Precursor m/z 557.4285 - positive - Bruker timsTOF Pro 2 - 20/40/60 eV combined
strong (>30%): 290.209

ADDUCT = [2M+Na]+
FORMULA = C16H29NO2
FRAGMENTS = 290.209 C16H29NNaO2+
